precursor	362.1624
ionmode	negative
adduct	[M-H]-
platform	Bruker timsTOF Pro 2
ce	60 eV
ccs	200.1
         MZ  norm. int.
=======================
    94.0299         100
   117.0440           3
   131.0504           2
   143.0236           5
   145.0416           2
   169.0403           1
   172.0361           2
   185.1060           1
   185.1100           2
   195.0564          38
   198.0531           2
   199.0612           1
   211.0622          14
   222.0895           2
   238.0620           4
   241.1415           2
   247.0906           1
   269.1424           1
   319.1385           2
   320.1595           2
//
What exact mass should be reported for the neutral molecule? 363.1695. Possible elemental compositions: C20H21N5O2 (+0.4 ppm), C15H22ClN9 (+2.8 ppm), C10H27F2N7OS2 (+2.8 ppm), C9H27Cl2N9O2 (+8.8 ppm), C18H31Cl2NO2 (-9.7 ppm); 54 CHNOPSFCl formulas within 10 ppm. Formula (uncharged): C20H21N5O2. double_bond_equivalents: 13. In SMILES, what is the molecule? O=C(Nc1ccc(-c2nnc3n2CCCCCC3)cc1)c1ccc(=O)[nH]c1.
